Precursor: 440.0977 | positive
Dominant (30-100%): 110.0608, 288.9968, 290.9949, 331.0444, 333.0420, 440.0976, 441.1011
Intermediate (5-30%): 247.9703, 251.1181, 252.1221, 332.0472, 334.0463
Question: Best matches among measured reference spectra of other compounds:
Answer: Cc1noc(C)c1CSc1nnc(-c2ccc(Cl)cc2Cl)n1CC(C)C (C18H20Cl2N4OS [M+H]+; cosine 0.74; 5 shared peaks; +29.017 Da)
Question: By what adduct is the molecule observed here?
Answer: [M+H]+
Question: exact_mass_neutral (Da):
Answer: 439.0895
Question: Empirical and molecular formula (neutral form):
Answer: C22H22BrN3O2
Question: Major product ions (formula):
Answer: 331.0444 C16H16BrN2O+; 288.9968 C13H10BrN2O+; 251.1181 C16H15N2O+; 247.9703 C11H7BrNO+; 110.0608 C6H8NO+
Question: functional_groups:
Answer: amide; benzene ring; pyridine; piperidine; aryl bromide
Question: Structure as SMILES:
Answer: Cc1ccc(OC2CCN(C(=O)c3cc(C)nc4ccc(Br)cc34)CC2)nc1
Question: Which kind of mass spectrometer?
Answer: Bruker timsTOF Pro 2
Question: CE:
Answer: 20 eV
Question: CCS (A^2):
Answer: 207.1
